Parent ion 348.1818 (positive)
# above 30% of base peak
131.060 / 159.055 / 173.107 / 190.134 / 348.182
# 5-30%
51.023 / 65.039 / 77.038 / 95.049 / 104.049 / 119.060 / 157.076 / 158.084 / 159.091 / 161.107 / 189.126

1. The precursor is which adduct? [M+H]+
2. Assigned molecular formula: C20H21N5O
3. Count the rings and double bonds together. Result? 13
4. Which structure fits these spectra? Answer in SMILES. O=C(Cc1[nH]nc2ccccc12)N1Cc2ncccc2N2CCCC2C1
5. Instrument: Orbitrap ID-X, MSn scans merged into one pseudo-MS2
6. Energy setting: merged NCE 20/40/45/60
